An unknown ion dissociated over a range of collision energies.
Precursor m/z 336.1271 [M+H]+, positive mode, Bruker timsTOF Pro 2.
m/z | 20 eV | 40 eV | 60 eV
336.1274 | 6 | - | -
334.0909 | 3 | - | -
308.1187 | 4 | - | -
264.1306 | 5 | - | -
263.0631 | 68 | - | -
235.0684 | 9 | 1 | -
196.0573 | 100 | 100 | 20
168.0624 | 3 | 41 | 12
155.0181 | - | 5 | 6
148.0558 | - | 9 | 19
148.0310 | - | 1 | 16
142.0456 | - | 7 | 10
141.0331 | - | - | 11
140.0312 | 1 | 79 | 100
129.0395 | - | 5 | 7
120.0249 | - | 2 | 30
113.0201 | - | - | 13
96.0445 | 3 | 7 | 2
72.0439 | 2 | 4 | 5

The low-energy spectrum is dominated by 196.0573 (C10H8F2NO+), the high-energy spectrum by 140.0312 (C7H4F2N+).
Give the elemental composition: C15H15F2N5O2
What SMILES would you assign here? CN(C)C(=O)c1cn(C2CCN(c3c(F)cccc3F)C2=O)nn1
Which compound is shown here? 1-[1-(2,6-difluorophenyl)-2-oxopyrrolidin-3-yl]-N,N-dimethyl-1H-1,2,3-triazole-4-carboxamide
